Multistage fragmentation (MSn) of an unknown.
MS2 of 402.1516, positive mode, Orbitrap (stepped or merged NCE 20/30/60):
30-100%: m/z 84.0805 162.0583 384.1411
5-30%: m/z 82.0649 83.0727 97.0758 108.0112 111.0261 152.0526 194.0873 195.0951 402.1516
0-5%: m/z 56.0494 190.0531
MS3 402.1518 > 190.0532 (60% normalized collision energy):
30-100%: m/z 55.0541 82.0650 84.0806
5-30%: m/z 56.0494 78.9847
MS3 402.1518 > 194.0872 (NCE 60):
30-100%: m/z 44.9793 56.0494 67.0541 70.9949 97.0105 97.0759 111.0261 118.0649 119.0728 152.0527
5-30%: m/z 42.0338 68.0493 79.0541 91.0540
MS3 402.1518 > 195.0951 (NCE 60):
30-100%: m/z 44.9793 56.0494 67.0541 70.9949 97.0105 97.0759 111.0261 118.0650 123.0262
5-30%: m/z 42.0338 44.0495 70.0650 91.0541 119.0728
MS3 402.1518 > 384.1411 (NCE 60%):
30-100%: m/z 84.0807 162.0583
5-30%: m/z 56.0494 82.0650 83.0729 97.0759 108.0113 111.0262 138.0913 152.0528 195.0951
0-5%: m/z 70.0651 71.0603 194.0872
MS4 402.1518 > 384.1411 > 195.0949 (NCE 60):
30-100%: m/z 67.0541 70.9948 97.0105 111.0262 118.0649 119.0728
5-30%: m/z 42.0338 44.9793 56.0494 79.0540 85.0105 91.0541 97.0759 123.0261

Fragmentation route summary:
C17H28N3O4S2+ -(C10H16N2OS)-> C7H12NO3S+
C17H28N3O4S2+ -(C7H14NO4S)-> C10H14N2S+
C17H28N3O4S2+ -(C7H13NO4S)-> C10H15N2S+
C17H28N3O4S2+ -(H2O)-> C17H26N3O3S2+ -(C7H11NO3S)-> C10H15N2S+
ADDUCT	[M+H]+
FORMULA	C17H27N3O4S2
SMILES	CS(=O)(=O)N1CCC(C(=O)N2CCN(CC(O)c3cccs3)CC2)CC1
